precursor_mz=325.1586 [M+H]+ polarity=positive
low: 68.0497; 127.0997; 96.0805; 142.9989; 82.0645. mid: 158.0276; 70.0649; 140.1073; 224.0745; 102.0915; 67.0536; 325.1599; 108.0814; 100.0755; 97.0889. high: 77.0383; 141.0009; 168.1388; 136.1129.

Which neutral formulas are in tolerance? C16H24N2O3S (+1.7 ppm), C8H20F4N6O3 (-6.1 ppm), C18H22F2O3 (-7.3 ppm), C13H26Cl2N4O (+9.1 ppm); 39 CHNOPSFCl formulas within 10 ppm
Formula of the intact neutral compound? C16H24N2O3S
Annotated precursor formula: C16H25N2O3S+
What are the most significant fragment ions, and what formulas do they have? 168.1388 C10H18NO+, 158.0276 C6H8NO2S+, 141.0009 C6H5O2S+, 136.1129 C9H14N+, 77.0383 C6H5+
Which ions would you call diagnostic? 77.0383 = phenyl; 70.0649 = pyrrolinium (proline/pyrrolidine immonium)
Deduced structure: COC1CCN(C2CCCC2NS(=O)(=O)c2ccccc2)C1
MS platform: Bruker timsTOF Pro 2
Which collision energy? 40 eV
Collision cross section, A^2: 172.9
